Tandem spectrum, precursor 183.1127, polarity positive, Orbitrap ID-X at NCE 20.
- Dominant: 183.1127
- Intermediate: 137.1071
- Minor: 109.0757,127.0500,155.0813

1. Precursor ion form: [M+H]+
2. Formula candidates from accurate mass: C9H14N2O2 (-0.6 ppm), C4H15ClN6 (+4.1 ppm)
3. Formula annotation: C9H14N2O2
4. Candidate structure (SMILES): CCn1nc(C)c(CC(=O)O)c1C
